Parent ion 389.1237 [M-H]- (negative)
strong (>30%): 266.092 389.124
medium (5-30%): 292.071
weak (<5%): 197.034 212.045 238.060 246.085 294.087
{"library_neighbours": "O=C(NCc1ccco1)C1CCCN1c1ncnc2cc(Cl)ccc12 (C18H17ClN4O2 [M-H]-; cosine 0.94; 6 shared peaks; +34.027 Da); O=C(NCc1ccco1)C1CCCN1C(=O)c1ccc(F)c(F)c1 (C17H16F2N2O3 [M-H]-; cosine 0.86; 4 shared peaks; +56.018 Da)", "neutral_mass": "390.1304", "candidate_formulas": "C15H23ClN4O6 (+0.9 ppm), C19H17F3N4O2 (+1.6 ppm), C17H23FO9 (-4.2 ppm), C10H23FN6O7S (-5.9 ppm), C17H27Cl2F3O2 (-7.8 ppm); 145 CHNOPSFCl formulas within 10 ppm", "formula": "C19H17F3N4O2", "precursor_ion": "C19H16F3N4O2-", "fragments": "292.071 C14H9F3N3O-; 266.092 C13H11F3N3-; 238.060 C11H7F3N3-", "smiles": "O=C(NCc1ccco1)C1CCCN1c1nc(C(F)(F)F)nc2ccccc12", "name": "N-[(furan-2-yl)methyl]-1-[2-(trifluoromethyl)quinazolin-4-yl]pyrrolidine-2-carboxamide", "instrument": "Bruker timsTOF Pro 2", "collision_energy": "20 eV", "ccs": "179.7"}
